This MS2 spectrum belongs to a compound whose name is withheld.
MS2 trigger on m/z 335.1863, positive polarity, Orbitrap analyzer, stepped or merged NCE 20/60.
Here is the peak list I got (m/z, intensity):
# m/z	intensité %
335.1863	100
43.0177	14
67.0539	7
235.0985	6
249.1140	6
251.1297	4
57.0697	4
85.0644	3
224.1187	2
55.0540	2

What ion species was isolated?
[M+H]+
Neutral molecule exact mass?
334.1794
Write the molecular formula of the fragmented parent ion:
C20H23N4O+
Annotate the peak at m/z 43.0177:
C2H3O+
What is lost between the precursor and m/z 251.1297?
C5H8O
Informative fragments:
57.0697 = butyl cation
Composition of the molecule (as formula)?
C20H22N4O
Groups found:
nitrile, benzene ring, pyridine, imidazole
Canonical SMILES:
CCc1c(C)c(C#N)c2nc3ccccc3n2c1NCC1CCCO1
